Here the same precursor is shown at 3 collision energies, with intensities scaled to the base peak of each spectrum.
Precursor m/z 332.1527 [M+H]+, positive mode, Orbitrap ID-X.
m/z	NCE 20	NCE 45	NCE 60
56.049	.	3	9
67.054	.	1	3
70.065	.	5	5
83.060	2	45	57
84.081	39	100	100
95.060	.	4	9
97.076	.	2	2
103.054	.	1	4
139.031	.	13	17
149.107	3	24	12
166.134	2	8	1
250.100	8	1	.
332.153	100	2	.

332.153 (C18H23ClN3O+) is most intense at low collision energy but is overtaken by 84.081 (C5H10N+) at high collision energy.
formula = C18H22ClN3O
smiles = Cn1nccc1C1CCCCN1C(=O)CCc1cccc(Cl)c1
